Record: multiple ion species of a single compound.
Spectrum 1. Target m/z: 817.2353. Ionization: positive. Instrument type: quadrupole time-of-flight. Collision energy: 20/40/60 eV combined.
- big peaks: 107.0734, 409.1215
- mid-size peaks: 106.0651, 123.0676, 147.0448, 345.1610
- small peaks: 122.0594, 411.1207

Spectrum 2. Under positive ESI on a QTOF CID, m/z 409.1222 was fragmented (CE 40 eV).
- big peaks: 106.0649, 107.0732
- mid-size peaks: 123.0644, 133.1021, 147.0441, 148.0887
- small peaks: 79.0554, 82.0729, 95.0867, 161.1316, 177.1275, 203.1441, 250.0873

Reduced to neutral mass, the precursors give 408.1140 from 817.2353 as [2M+H]+; 408.1149 from 409.1222 as [M+H]+.
Q: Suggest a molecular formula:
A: C22H20N2O4S
Q: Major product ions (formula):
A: from the [2M+H]+ precursor, 409.1215 C22H21N2O4S+; 147.0448 C9H7O2+; 122.0594 C7H8NO+; 107.0734 C7H9N+; 106.0651 C7H8N+
Q: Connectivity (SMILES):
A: O1CCc2cc(C(=O)Nc3cccc(S(=O)(=O)N(C)c4ccccc4)c3)ccc21
